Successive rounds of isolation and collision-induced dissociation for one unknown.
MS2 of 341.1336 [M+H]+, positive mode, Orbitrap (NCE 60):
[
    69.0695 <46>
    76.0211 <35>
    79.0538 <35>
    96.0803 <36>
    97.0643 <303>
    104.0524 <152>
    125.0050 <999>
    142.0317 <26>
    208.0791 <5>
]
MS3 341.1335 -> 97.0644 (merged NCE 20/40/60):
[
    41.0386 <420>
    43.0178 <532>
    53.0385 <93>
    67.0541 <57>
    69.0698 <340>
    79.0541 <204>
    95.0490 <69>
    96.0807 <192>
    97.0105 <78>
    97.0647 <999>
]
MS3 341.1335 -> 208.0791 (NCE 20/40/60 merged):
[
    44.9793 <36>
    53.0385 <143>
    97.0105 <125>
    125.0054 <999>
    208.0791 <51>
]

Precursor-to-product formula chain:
C16H25N2O2S2+ -(C10H16N2OS2)-> C6H9O+
C16H25N2O2S2+ -(C5H11NOS)-> C11H14NOS+
So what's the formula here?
C16H24N2O2S2
Canonical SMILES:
Cc1csc(C(=O)NCC2(N3CCSCC3)CCOCC2)c1
